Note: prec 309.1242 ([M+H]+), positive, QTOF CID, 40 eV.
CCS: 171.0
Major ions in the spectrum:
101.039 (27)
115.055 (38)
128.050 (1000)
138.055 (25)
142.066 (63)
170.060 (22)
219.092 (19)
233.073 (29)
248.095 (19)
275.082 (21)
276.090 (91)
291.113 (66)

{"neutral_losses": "H2O (water) to 291.113", "formula": "C18H16N2O3", "groups": "amide; methoxy; benzene ring; pyridine", "smiles": "c1(NC(=O)c2nccc3ccccc23)ccc(OC)cc1OC"}
